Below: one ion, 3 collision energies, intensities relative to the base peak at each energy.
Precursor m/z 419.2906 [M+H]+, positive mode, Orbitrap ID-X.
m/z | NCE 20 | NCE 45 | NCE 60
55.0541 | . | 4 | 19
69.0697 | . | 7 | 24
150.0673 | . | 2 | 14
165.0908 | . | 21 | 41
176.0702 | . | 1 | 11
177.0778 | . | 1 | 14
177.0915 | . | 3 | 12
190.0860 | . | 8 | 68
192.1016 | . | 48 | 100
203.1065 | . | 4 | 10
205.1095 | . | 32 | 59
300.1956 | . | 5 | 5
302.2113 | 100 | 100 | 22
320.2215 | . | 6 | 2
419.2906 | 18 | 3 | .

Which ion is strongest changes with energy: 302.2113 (C19H28NO2+) at the low end, 192.1016 (C11H14NO2+) at the high end.
FRAGMENTS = 302.2113 C19H28NO2+, 205.1095 C12H15NO2+, 203.1065 C13H15O2+, 192.1016 C11H14NO2+, 190.0860 C11H12NO2+, 177.0915 C11H13O2+, 177.0778 C10H11NO2+, 176.0702 C10H10NO2+
FORMULA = C24H38N2O4
CLASS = Organic acids and derivatives / Carboxylic acids and derivatives
SMILES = COc1cc2c(cc1OC)C1CC(OC(=O)C(N)C(C)C)C(CC(C)C)CN1CC2
NAME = Valbenazine
